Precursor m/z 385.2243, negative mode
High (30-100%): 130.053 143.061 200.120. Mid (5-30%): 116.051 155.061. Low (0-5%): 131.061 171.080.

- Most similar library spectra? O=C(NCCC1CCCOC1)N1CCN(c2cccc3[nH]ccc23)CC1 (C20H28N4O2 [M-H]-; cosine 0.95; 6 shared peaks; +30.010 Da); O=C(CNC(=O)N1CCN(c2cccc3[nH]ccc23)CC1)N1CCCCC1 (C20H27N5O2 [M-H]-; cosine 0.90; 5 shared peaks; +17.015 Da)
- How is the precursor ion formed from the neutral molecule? [M-H]-
- Theoretical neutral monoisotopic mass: 386.2318
- Deduce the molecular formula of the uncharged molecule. C21H30N4O3
- Formula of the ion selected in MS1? C21H29N4O3-
- Fragment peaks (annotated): 200.120 C12H14N3-, 143.061 C9H7N2-, 130.053 C8H6N2-
- Sum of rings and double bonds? 9
- Translate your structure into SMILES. COCC(NC(=O)N1CCN(c2cccc3[nH]ccc23)CC1)C1CCOCC1
- MS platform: Bruker timsTOF Pro 2
- Collision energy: 60 eV
- CCS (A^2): 207.6
